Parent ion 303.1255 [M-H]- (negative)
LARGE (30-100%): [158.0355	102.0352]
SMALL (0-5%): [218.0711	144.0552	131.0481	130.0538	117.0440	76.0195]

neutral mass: 304.1324
formula: C18H16N4O
fragments: 158.0355 C8H4N3O-; 130.0538 C8H6N2-; 102.0352 C7H4N-
groups: amide, nitrile, benzene ring, imidazole
smiles: c1cc(C(=O)Nc2nc3ccccc3n2CCC)ccc1C#N
instrument: Bruker timsTOF Pro 2
collision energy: 60 eV
ccs: 175.1
